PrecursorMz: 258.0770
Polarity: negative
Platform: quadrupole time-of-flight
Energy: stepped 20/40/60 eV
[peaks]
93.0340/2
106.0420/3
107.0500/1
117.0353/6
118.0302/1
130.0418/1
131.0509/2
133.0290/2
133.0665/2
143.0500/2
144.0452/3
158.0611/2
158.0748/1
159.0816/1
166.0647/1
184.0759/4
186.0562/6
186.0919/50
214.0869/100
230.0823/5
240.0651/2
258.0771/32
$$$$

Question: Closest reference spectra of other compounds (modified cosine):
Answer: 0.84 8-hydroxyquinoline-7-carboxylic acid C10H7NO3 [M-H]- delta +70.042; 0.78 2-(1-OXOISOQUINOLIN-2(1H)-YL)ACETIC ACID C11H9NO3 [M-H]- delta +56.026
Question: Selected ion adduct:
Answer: [M-H]-
Question: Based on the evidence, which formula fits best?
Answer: C14H13NO4
Question: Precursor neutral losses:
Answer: CO (carbon monoxide) to 230.0823; CO2 (carbon dioxide) to 214.0869
Question: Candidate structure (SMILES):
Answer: O=C(O)C1CCCN1C(=O)c1coc2ccccc12
